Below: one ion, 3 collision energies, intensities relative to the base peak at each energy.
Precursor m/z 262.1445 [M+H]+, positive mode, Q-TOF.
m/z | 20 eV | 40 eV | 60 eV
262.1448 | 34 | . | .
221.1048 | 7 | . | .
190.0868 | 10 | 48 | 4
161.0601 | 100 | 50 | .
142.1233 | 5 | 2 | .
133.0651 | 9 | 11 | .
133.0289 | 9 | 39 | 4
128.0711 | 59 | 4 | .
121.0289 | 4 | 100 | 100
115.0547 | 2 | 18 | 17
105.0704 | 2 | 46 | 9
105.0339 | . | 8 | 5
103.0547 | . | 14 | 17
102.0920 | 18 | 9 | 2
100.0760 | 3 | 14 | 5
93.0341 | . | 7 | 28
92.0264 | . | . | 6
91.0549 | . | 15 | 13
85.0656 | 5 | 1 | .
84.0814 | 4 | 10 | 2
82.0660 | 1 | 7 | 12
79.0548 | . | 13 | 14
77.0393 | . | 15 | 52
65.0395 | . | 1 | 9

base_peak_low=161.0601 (C10H9O2+); base_peak_high=121.0289 (C7H5O2+)
fragments	190.0868 C11H12NO2+; 161.0601 C10H9O2+; 133.0651 C9H9O+; 133.0289 C8H5O2+; 128.0711 C6H10NO2+; 121.0289 C7H5O2+; 115.0547 C9H7+; 105.0704 C8H9+
formula	C15H19NO3
smiles	C=CCOc1ccccc1C(=O)N1CCC(CO)C1
